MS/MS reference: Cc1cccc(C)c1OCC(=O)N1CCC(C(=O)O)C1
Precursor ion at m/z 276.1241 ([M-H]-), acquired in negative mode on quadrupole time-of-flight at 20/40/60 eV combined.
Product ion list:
> 30 %: 121.0659 276.1238
5–30 %: 114.0553 178.0874
≤ 5 %: 120.0815 174.1293 232.1330
